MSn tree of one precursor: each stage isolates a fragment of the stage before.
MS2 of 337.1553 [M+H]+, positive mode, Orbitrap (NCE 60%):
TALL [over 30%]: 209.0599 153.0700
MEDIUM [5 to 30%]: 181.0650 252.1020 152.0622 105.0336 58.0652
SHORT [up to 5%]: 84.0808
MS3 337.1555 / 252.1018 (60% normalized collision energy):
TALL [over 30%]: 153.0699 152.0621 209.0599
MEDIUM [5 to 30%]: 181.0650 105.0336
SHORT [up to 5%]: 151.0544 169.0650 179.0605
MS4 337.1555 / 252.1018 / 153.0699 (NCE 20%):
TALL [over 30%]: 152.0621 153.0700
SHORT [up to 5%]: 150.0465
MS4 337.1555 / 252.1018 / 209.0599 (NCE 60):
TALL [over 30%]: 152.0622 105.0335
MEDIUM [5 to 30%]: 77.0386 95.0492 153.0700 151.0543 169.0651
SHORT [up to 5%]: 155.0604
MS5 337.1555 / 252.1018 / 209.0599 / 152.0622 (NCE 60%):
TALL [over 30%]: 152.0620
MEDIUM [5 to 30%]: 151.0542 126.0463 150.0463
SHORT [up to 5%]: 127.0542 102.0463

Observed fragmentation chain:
C20H21N2O3+, minus C4H7NO gives C16H14NO2+, minus C4H5NO2 gives C12H9+
C20H21N2O3+, minus C4H7NO gives C16H14NO2+, minus C2H5N gives C14H9O2+, minus C2HO2 gives C12H8+
{"formula": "C20H20N2O3", "name": "4-(4-benzoylbenzoyl)-3,3-dimethylpiperazin-2-one", "smiles": "C1CN(C(=O)c2ccc(C(=O)c3ccccc3)cc2)C(C)(C)C(=O)N1"}
